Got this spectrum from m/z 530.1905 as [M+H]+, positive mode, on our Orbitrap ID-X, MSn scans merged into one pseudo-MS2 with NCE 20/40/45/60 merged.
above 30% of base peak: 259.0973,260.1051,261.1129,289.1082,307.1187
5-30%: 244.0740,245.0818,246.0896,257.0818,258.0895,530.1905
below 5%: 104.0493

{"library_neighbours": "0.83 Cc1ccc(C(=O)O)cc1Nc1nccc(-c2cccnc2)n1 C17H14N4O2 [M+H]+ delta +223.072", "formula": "C28H22F3N7O", "groups": "amide; aniline nitrogen; benzene ring; pyridine; imidazole; pyrimidine; trifluoromethyl", "name": "Nilotinib", "smiles": "Cc1cn(-c2cc(NC(=O)c3ccc(C)c(Nc4nccc(-c5cccnc5)n4)c3)cc(C(F)(F)F)c2)cn1"}
